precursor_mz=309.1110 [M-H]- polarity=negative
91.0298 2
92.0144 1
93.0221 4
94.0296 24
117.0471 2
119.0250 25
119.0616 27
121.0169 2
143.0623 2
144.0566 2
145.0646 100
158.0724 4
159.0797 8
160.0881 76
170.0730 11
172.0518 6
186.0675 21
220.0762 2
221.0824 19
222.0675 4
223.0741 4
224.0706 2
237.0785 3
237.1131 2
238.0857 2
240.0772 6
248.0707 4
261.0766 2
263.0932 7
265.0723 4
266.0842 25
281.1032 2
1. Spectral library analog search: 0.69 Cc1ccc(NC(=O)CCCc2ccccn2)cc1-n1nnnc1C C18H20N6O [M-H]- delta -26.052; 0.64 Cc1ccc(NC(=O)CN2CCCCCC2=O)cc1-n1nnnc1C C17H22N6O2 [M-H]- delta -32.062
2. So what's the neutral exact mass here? 310.1178
3. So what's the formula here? C15H14N6O2
4. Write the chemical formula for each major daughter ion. 158.0724 C9H8N3-; 119.0250 C6H3N2O-; 94.0296 C5H4NO-
5. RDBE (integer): 12
6. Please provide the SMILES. Cc1ccc(NC(=O)c2cccnc2O)cc1-n1nnnc1C
7. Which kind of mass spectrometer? Bruker timsTOF Pro 2
8. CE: 40 eV
9. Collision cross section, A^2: 173.9
